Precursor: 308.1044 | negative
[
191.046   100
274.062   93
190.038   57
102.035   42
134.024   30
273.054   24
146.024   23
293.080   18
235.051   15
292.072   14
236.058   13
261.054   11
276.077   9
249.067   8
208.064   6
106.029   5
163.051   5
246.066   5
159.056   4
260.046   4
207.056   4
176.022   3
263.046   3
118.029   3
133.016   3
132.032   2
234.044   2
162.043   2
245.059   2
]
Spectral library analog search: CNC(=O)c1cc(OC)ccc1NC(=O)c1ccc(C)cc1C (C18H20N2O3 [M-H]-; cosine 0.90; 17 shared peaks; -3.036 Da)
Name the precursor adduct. [M-H]-
So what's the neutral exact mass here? 309.1113
Formula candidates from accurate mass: C17H15N3O3 (+1.1 ppm), C14H19ClF3NO (+3.1 ppm), C14H19N3O3S (-9.8 ppm); 40 CHNOPSFCl formulas within 10 ppm
Q: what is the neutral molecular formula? C17H15N3O3
Determine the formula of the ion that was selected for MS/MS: C17H14N3O3-
Main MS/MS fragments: 274.062 C16H8N3O2-; 191.046 C9H7N2O3-; 190.038 C9H6N2O3-; 146.024 C8H4NO2-; 102.035 C7H4N-
Equivalents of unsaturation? 12
Deduced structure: CNC(=O)c1cc(OC)ccc1NC(=O)c1ccc(C#N)cc1
Which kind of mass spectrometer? Bruker timsTOF Pro 2
CE: 40 eV
CCS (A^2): 174.0
